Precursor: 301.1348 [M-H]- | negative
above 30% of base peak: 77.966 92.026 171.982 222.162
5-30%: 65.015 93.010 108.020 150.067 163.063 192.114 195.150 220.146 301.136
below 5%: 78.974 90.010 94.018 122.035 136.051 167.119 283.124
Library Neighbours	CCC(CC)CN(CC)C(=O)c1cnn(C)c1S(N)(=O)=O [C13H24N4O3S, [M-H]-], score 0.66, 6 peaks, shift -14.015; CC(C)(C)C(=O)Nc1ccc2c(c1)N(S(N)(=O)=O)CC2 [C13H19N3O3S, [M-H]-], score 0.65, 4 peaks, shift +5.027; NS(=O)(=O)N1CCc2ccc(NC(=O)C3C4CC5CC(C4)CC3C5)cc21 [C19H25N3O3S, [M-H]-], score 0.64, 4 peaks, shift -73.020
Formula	C12H22N4O3S
Fragments	222.162 C12H20N3O-, 171.982 C4H2N3O3S-, 150.067 C7H8N3O-, 77.966 NO2S-, 65.015 C3HN2-
Name	N-ethyl-N-(2-ethylbutyl)-3-sulfamoyl-1H-pyrazole-4-carboxamide
Smiles	CCC(CC)CN(CC)C(=O)c1c[nH]nc1S(N)(=O)=O
Instrument	Bruker timsTOF Pro 2
Collision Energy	40 eV
Ccs	169.1
